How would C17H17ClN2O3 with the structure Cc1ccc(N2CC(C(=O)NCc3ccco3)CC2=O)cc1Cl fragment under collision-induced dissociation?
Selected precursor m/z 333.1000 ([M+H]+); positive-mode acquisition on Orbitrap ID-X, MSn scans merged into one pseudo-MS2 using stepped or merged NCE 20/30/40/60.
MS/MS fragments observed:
  [53.038,14] "C4H5+"
  [81.033,100] "C5H5O+"
  [89.038,13] "C7H5+"
  [91.054,15] "C7H7+"
  [125.015,10] "C7H6Cl+"
  [154.042,71] "C8H9ClN+"
  [208.052,8] "C11H11ClNO+"
  [265.074,9] "C13H14ClN2O2+"
